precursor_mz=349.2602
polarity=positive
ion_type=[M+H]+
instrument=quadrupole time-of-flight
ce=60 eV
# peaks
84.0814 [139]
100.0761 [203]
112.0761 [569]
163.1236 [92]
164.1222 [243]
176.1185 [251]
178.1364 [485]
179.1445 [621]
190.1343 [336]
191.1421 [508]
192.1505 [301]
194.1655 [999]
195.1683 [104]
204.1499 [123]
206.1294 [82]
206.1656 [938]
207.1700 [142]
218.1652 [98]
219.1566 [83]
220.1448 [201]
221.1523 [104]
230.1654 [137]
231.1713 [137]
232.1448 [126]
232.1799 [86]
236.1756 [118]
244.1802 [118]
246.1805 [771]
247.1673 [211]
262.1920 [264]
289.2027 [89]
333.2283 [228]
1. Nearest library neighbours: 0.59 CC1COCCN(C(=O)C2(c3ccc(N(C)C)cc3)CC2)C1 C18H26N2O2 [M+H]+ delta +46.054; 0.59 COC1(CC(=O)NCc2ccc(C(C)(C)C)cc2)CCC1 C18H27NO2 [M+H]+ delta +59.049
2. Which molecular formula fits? C19H32N4O2
3. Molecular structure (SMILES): CC(C)c1nc(N2CC(O)C(N3CCOCC3)C2)cc(C(C)(C)C)n1
4. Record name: rac-(3R,4R)-1-[6-tert-butyl-2-(propan-2-yl)pyrimidin-4-yl]-4-(morpholin-4-yl)pyrrolidin-3-ol
